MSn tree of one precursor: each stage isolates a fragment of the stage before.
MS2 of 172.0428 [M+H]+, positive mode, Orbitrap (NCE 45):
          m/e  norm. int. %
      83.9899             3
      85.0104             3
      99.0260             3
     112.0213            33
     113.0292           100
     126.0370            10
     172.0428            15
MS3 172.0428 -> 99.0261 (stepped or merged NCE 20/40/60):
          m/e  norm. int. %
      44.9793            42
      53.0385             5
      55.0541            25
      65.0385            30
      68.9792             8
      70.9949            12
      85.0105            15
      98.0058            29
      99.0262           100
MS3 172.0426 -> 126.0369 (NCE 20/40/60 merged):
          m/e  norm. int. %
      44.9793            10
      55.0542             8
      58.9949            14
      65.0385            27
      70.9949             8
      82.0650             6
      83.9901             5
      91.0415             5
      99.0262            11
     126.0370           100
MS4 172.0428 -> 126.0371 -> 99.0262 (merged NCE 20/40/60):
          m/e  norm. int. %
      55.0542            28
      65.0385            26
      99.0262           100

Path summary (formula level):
C7H10NO2S+ -(CH2O2)-> C6H8NS+ -(CHN)-> C5H7S+
FORMULA: C7H9NO2S
SMILES: C(CC(=O)O)c1scnc1C
